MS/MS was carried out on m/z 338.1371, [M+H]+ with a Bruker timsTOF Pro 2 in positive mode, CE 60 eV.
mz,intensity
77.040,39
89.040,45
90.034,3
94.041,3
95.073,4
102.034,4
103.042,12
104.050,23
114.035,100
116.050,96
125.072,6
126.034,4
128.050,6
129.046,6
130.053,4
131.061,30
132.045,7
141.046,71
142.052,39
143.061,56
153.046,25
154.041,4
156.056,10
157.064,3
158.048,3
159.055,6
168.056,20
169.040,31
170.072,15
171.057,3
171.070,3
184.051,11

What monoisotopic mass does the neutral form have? 337.1287
Formulas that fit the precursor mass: C16H15N7O2 (+3.3 ppm), C21H15N5 (-8.7 ppm), C8H22F3N7S2 (-9.5 ppm); 59 CHNOPSFCl formulas within 10 ppm
Write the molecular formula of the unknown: C16H15N7O2
Which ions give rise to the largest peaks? 125.072 C6H9N2O+, 77.040 C6H5+
Functional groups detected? benzene ring; pyrimidine
Identify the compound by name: 3-phenyl-6-{[5-(propan-2-yl)-1,2,4-oxadiazol-3-yl]methyl}-3H,6H,7H-[1,2,3]triazolo[4,5-d]pyrimidin-7-one
Annotated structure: CC(C)c1nc(Cn2cnc3c(nnn3-c3ccccc3)c2=O)no1
